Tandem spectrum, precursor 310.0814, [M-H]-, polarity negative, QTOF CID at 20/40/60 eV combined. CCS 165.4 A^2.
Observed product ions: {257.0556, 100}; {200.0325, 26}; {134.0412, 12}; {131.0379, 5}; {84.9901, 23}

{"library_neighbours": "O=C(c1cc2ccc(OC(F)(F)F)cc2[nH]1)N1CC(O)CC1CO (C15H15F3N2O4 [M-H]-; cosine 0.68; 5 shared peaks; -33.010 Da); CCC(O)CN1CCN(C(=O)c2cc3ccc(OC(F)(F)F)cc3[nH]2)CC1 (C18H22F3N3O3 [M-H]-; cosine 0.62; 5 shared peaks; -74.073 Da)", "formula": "C14H12F3N3O2", "precursor_ion": "C14H11F3N3O2-", "fragments": "257.0556 C11H8F3N2O2-, 200.0325 C9H5F3NO-, 84.9901 CF3O-", "smiles": "CN(CCC#N)C(=O)c1cc2ccc(OC(F)(F)F)cc2[nH]1", "name": "N-(2-cyanoethyl)-N-methyl-6-(trifluoromethoxy)-1H-indole-2-carboxamide"}
